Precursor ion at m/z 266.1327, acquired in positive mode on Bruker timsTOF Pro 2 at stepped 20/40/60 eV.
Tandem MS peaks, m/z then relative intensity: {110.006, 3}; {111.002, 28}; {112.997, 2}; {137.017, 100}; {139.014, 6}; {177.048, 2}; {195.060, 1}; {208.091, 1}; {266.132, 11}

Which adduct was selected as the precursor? [M+H]+
Neutral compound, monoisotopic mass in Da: 265.1249
Annotated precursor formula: C13H20N3OS+
MS2 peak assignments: 137.017 C6H5N2S+
What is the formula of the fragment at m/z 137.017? C6H5N2S+
Fragment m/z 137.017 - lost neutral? C7H15NO
Write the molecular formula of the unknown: C13H19N3OS
What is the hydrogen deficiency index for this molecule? 6
Which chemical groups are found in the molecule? alcohol; tertiary amine; imidazole; thiazole
Canonical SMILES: OCCCCN(Cc1cn2ccsc2n1)C1CC1
